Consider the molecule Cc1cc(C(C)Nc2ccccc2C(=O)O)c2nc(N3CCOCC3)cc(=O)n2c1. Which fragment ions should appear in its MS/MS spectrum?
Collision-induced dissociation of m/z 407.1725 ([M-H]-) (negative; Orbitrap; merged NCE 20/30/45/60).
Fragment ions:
<pre>
407.1708 100% (C22H23N4O4-)
363.1809 6% (C21H23N4O2-)
246.1240 9% (C13H16N3O2-)
244.1085 7% (C13H14N3O2-)
226.0979 2% (C13H12N3O-)
214.0980 3% (C12H12N3O-)
209.1079 21%
202.0981 3% (C11H12N3O-)
200.0824 5% (C11H10N3O-)
194.0843 3%
190.0983 2% (C10H12N3O-)
177.0667 6%
175.0511 3%
135.0325 2% (C7H5NO2-)
131.0613 6% (C8H7N2-)
118.0661 2% (C8H8N-)
92.0504 8% (C6H6N-)
91.0425 2% (C6H5N-)
</pre>
